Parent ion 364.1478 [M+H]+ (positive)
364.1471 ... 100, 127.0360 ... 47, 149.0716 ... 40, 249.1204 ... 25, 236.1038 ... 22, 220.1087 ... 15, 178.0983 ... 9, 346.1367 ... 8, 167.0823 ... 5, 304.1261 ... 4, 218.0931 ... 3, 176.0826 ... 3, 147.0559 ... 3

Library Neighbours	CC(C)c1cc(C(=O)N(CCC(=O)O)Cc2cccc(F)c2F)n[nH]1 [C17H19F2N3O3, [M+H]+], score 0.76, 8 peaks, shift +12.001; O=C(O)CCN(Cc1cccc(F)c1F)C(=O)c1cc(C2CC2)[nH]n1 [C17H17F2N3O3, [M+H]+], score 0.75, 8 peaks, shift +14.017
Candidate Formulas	C11H19F2N9OS (+1.1 ppm), C18H19F2N3O3 (+3.0 ppm), C14H23F5NO2P (+5.1 ppm), C12H24F3N3O4S (-9.5 ppm), C16H18F5N3O (+9.7 ppm); 82 CHNOPSFCl formulas within 10 ppm
Formula	C18H19F2N3O3
Neutral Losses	H2O (water) to 346.1367
Smiles	O=C(O)CCN(Cc1ccc(F)c(F)c1)C(=O)c1n[nH]c2c1CCCC2
Instrument	Bruker timsTOF Pro 2
Collision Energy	20 eV
Ccs	184.3
